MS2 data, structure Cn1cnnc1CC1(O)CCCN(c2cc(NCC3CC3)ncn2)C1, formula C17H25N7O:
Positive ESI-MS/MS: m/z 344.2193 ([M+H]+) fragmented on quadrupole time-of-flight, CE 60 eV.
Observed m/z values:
strong (>30%): 123.067 [C5H7N4+] 177.113 [C9H13N4+] 193.109 [C9H13N4O+] 219.124 [C11H15N4O+] 247.156 [C13H19N4O+]
medium (5-30%): 121.076 [C7H9N2+] 137.082 [C6H9N4+] 148.088 [C8H10N3+] 165.077 [C7H9N4O+] 189.113 [C10H13N4+] 205.109 [C10H13N4O+]
